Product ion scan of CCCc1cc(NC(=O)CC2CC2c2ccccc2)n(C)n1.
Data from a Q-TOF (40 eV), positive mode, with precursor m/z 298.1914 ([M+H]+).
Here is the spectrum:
- 140.1189   100
- 166.0981   92
- 124.0514   42
- 98.0721   27
- 131.0862   12
- 91.0552   9
- 111.0803   8
- 137.0592   5
Collision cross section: 175.0
